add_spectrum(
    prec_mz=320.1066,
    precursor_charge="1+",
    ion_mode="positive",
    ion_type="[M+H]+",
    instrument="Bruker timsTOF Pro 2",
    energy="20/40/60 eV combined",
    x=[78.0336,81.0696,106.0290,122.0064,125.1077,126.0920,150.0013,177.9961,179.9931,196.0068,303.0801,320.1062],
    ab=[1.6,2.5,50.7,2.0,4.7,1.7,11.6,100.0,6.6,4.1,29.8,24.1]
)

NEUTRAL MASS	319.0991
FORMULA	C15H17N3O3S
RDBE	9
SMILES	CC1CCC(C(N)=O)CN1C(=O)c1csc(-c2ccco2)n1
NAME	1-[2-(furan-2-yl)-1,3-thiazole-4-carbonyl]-6-methylpiperidine-3-carboxamide
